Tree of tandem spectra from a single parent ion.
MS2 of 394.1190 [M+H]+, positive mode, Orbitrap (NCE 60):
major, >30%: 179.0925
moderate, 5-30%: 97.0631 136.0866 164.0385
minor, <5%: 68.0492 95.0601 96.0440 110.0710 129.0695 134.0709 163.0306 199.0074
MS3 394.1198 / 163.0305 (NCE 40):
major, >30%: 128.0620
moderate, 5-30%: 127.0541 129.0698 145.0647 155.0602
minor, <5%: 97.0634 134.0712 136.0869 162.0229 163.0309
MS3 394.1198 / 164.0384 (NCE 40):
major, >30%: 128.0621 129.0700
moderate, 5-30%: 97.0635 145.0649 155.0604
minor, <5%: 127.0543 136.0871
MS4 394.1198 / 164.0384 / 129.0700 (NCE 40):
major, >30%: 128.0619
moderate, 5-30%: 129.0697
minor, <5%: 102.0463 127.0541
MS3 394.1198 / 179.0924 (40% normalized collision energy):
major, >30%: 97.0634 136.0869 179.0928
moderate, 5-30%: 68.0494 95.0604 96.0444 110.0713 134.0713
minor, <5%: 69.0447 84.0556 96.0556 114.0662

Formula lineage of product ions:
C18H22Cl2N5O+, minus C8H14ClN5O gives C10H8Cl+
C18H22Cl2N5O+, minus C8H13ClN5O gives C10H9Cl+, minus Cl gives C10H9+
C18H22Cl2N5O+, minus C10H11Cl2N gives C8H11N4O+
MolecularFormula:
C18H21Cl2N5O
Assigned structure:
Cc1nc2n(n1)CC(NC(=O)N1CCCC1c1ccc(Cl)c(Cl)c1)CC2
